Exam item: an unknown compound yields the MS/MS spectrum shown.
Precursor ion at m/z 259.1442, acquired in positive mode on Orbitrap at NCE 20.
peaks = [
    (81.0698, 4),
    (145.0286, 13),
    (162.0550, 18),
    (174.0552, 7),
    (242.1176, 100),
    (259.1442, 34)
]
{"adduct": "[M+H]+", "precursor_ion": "C15H19N2O2+", "fragments": "242.1176 C15H16NO2+; 174.0552 C10H8NO2+; 162.0550 C9H8NO2+; 145.0286 C9H5O2+; 81.0698 C6H9+", "neutral_losses": "H3N (ammonia) to 242.1176", "formula": "C15H18N2O2", "smiles": "NCC1CCCC1NC(=O)c1cc2ccccc2o1"}
